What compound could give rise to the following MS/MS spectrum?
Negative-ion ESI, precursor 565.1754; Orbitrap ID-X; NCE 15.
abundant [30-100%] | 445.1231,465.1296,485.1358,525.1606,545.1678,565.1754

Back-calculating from [M-H]-, 565.1754 + 1.0073 yields a neutral mass of 566.1827 Da.
331 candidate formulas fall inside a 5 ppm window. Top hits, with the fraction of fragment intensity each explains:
C29H28F6N2OS 0.0 ppm, 88%
C24H34F3N2O6PS -0.1 ppm, 88%
C22H36F5N2O3PS2 +0.3 ppm, 88%
C27H25F3N8OS +0.5 ppm, 88%
Coverage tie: C27H25F3N8OS and C29H28F6N2OS. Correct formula C27H25F3N8OS, mass error +0.5 ppm, RDBE 18.
Assign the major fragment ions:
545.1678 C27H23F2N8OS-, loss of hydrogen fluoride (FH)
525.1606 C27H22FN8OS-, loss of F2H2
Match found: C27H25F3N8OS / N#Cc1cc2cc(CN3CCC(Nc4ncnc5sc(CC(F)(F)F)cc45)CC3)c(O)cc2n1Cc1cn[nH]c1
